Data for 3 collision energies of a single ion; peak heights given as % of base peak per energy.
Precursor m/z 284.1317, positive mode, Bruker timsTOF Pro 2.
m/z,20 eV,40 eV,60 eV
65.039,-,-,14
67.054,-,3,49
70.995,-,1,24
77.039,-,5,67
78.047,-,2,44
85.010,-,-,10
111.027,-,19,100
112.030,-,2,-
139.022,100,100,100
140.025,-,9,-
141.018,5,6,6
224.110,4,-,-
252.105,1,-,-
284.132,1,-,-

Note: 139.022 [C7H7OS+] is the top peak at low CE, replaced by 111.027 [C6H7S+] once the energy is high.
How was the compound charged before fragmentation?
[M+H]+
What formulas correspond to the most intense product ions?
139.022 C7H7OS+, 111.027 C6H7S+, 78.047 C6H6+, 77.039 C6H5+, 67.054 C5H7+, 65.039 C5H5+
Determine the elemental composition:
C14H21NO3S
2D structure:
c1c(C)sc(C)c1C(=O)NC(C(=O)OC)C(C)(C)C
